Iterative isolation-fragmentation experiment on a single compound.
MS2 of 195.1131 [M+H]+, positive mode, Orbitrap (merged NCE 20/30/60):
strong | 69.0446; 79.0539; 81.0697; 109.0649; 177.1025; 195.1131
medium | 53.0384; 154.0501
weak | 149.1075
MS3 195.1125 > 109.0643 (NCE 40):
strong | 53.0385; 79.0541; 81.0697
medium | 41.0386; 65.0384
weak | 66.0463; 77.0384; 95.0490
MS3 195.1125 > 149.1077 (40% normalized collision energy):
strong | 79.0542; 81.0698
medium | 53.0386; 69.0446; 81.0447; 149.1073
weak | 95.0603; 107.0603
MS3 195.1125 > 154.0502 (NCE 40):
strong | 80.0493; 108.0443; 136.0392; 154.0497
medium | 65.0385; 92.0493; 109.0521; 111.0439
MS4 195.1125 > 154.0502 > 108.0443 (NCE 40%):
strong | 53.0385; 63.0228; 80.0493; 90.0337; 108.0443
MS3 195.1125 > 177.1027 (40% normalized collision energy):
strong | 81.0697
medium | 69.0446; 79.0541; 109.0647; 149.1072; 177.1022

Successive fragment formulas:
C10H15N2O2+ -(C3H6N2O)-> C7H9O+
C10H15N2O2+ -(CH2O2)-> C9H13N2+
C10H15N2O2+ -(H2O)-> C10H13N2O+
FORMULA: C10H14N2O2
SMILES: O=C(O)C1CCCCC1n1cccn1
NAME: 2-(1H-pyrazol-1-yl)cyclohexane-1-carboxylic acid
